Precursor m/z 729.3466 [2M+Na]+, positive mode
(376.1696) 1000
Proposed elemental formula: C19H25F2NO3
Present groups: amide, benzene ring, aryl fluoride
Annotation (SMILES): CCOC1CC(NC(=O)CCc2cc(F)ccc2F)C12CCOCC2
Which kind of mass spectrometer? Bruker timsTOF Pro 2
Collision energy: stepped 20/40/60 eV
